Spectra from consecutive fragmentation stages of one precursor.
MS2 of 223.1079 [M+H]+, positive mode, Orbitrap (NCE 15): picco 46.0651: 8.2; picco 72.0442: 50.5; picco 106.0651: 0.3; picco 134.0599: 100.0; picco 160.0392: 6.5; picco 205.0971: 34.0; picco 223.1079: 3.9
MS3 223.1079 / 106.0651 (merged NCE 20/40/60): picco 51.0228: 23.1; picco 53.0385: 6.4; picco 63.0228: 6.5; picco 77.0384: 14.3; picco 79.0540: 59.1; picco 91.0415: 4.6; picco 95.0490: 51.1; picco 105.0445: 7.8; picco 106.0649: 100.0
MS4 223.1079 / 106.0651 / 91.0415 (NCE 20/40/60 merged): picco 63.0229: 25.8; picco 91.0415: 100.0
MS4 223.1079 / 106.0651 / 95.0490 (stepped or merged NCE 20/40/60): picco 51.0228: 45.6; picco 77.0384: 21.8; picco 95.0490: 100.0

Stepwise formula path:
C11H15N2O3+, minus C4H7NO3 gives C7H8N+, minus CH3 gives C6H5N+
What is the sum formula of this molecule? C11H14N2O3. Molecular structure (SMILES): Cc1ccc(NC(=O)N(C)C)c(C(=O)O)c1. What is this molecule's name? 2-[(dimethylcarbamoyl)amino]-5-methylbenzoic acid.
